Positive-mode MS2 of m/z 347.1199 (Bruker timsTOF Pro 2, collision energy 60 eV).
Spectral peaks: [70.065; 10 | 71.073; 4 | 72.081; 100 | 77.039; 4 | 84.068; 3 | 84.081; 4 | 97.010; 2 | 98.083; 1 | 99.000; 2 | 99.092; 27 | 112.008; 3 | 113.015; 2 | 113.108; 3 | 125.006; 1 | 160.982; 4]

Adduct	[M+H]+
Formula	C15H23ClN2O3S
Smiles	CCOc1cc(C)c(Cl)cc1S(=O)(=O)N1CCN(CC)CC1
Name	1-(5-chloro-2-ethoxy-4-methylbenzenesulfonyl)-4-ethylpiperazine
